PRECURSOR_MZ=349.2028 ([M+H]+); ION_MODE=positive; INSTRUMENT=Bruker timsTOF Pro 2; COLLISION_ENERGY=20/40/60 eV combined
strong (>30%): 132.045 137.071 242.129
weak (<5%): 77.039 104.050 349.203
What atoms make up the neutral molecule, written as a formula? C21H24N4O. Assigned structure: Cc1nn(C)c(C)c1C(=O)Nc1ccccc1CN(C)c1ccccc1.
